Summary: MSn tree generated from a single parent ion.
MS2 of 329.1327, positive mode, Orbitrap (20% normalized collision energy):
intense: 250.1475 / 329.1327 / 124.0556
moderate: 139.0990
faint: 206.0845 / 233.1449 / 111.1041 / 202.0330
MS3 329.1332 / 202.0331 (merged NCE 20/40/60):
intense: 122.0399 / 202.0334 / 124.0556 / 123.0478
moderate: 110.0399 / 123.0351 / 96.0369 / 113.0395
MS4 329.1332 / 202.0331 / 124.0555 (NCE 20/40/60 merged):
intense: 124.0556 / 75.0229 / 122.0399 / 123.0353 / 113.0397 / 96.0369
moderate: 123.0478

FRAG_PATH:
C15H22FN2O3S+, minus C7H13NO gives C8H9FNO2S+, minus CH2O2S gives C7H7FN+
- Precursor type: [M+H]+
- Empirical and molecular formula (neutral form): C15H21FN2O3S
- Molecular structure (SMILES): CC1CCN(C(=O)CN(c2cccc(F)c2)S(C)(=O)=O)CC1
- Name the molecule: N-(3-fluorophenyl)-N-[2-(4-methylpiperidin-1-yl)-2-oxoethyl]methanesulfonamide
